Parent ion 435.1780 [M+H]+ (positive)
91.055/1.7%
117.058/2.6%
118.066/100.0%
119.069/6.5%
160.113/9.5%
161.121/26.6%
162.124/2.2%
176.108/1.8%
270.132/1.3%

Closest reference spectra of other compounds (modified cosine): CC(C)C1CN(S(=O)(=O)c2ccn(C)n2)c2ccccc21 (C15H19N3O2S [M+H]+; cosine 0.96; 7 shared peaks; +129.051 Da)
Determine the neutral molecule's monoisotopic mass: 434.1698
Give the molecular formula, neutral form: C22H30N2O3S2
Fragment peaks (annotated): 161.121 C11H15N+, 160.113 C11H14N+, 118.066 C8H8N+
Annotated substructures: amide, aniline nitrogen, sulfonamide, benzene ring, thiophene
Structure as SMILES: CC(C)C1CN(S(=O)(=O)c2ccc(CCNC(=O)C(C)(C)C)s2)c2ccccc21
Instrument: Bruker timsTOF Pro 2
Energy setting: 40 eV
Collision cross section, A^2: 209.6
